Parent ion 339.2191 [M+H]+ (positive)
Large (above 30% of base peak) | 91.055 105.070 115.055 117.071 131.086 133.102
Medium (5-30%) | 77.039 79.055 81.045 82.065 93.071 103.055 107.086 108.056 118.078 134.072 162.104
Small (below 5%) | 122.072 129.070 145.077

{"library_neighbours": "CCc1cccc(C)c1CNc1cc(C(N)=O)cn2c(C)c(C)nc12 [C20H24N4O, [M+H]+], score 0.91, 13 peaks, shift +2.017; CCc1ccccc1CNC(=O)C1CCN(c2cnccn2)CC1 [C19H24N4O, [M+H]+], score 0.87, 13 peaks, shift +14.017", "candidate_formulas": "C10H27FN10S (-2.0 ppm), C20H26N4O (+3.4 ppm), C14H31ClN4O3 (+9.9 ppm); 24 CHNOPSFCl formulas within 10 ppm", "formula": "C20H26N4O", "diagnostic_ions": "91.055 = benzyl/tropylium", "smiles": "c1(C)cc(C)cc(C(C)NC(=O)C2CCN(c3cnccn3)CC2)c1", "name": "N-[1-(3,5-dimethylphenyl)ethyl]-1-(pyrazin-2-yl)piperidine-4-carboxamide", "instrument": "Bruker timsTOF Pro 2", "collision_energy": "60 eV", "ccs": "175.4"}
